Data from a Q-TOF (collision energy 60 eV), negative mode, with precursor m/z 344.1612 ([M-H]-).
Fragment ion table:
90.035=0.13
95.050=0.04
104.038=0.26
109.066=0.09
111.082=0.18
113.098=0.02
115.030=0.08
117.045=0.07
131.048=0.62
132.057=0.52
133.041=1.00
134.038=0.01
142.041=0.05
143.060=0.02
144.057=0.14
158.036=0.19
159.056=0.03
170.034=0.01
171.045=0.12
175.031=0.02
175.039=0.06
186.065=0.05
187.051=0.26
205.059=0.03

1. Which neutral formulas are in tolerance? C18H23N3O4 (-1.1 ppm), C13H23F4N3O3 (+2.7 ppm), C17H26F2NO2P (+4.5 ppm), C14H30F2NO2PS (-5.3 ppm), C14H19N9O2 (+6.7 ppm); 48 CHNOPSFCl formulas within 10 ppm
2. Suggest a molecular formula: C18H23N3O4
3. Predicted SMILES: CC1CCCC(OC(C)C(=O)Nc2cccc(-c3noc(=O)[nH]3)c2)C1
